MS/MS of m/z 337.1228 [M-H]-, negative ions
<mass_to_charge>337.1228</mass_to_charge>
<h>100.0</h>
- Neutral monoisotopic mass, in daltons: 338.1300
- Formula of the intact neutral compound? C16H22N2O4S
- MS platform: Orbitrap ID-X
- CE: 20% (normalized)
